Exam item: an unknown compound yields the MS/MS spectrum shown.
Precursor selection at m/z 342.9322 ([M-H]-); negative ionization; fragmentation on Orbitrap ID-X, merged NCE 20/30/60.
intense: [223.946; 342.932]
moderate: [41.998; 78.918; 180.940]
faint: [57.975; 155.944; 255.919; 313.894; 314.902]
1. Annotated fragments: 313.894 C8H3BrN4OS2-, 180.940 C6H2BrN2-, 78.918 Br-, 41.998 CNO-
2. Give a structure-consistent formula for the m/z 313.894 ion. C8H3BrN4OS2-
3. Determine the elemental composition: C10H9BrN4OS2
4. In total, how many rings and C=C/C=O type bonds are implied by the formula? 8
5. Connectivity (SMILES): CCSc1nnc(NC(=O)c2cncc(Br)c2)s1
6. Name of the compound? 5-bromo-N-[5-(ethylsulfanyl)-1,3,4-thiadiazol-2-yl]nicotinamide
